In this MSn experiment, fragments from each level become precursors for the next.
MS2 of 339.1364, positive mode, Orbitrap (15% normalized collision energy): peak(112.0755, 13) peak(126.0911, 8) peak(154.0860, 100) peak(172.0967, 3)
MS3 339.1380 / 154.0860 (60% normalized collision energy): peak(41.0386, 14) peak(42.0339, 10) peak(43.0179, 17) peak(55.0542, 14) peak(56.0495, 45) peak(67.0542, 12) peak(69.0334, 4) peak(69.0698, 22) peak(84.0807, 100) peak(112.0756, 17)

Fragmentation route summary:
C16H23N2O4S+, minus C8H11NO2S gives C8H12NO2+
Q: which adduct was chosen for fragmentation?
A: [M+H]+
Q: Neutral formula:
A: C16H22N2O4S
Q: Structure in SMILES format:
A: C(C)(=O)N1CCCC(C(=O)NS(=O)(=O)c2ccc(C)c(C)c2)C1
